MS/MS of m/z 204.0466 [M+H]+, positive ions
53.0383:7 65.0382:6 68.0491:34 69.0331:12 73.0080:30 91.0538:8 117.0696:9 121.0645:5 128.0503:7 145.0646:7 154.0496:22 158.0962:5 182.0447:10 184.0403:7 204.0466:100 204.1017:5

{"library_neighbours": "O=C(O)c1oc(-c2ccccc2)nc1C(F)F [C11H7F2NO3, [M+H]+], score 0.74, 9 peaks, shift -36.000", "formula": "C8H7F2NO3", "fragments": "184.0403 C8H7FNO3+; 154.0496 C7H8NO3+; 128.0503 C6H7FNO+", "neutral_losses": "FH (hydrogen fluoride) to 184.0403", "smiles": "O=C(O)c1oc(C2CC2)nc1C(F)F", "name": "2-cyclopropyl-4-(difluoromethyl)-1,3-oxazole-5-carboxylic acid", "instrument": "Orbitrap ID-X", "collision_energy": "stepped or merged NCE 20/30/60"}
